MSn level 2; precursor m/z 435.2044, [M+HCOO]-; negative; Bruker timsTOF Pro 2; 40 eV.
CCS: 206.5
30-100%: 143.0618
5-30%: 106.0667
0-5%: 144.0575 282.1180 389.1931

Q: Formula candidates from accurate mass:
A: C17H31ClF4N2O (+0.2 ppm), C23H26N4O2 (+1.6 ppm), C15H30N6O4S (+3.3 ppm), C10H28F2N10O2S (-6.0 ppm); 77 CHNOPSFCl formulas within 10 ppm
Q: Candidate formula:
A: C23H26N4O2
Q: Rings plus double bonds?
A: 13
Q: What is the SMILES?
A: Cc1cncc(CC(=O)NC2CC(Cn3ccnc3-c3ccccc3)CC2O)c1
Q: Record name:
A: rac-N-[(1R,2R)-2-hydroxy-4-[(2-phenyl-1H-imidazol-1-yl)methyl]cyclopentyl]-2-(5-methylpyridin-3-yl)acetamide
